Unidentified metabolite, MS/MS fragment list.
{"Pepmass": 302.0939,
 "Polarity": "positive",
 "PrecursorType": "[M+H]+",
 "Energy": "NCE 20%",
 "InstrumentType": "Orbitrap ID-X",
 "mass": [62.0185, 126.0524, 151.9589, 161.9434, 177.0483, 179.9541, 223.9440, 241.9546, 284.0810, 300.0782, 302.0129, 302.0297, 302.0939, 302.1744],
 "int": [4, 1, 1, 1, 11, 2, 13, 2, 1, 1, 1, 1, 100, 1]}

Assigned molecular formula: C13H14F3N3S. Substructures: tertiary amine; benzene ring; piperazine; trifluoromethyl. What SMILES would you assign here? C(N1CCN(c2nsc3ccccc23)CC1)C(F)(F)F.
